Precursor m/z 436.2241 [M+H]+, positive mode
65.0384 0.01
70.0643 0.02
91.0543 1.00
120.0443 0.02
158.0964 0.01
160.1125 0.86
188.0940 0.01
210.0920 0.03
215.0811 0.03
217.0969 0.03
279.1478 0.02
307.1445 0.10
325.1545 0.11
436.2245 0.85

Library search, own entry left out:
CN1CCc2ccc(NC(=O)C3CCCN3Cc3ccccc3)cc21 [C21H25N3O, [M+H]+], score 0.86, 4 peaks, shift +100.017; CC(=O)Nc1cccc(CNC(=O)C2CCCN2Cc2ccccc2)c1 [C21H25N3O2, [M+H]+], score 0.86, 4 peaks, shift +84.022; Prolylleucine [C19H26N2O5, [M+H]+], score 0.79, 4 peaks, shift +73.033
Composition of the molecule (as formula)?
C25H29N3O4
Fragment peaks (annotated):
325.1545 C19H21N2O3+, 307.1445 C19H19N2O2+, 160.1125 C11H14N+, 91.0543 C7H7+
Structural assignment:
O=C(Nc1cccc(C(=O)N2CCCCC2C(=O)O)c1)C1CCCN1Cc1ccccc1
Instrument:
Bruker timsTOF Pro 2
Collision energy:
20/40/60 eV combined
CCS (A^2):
204.6
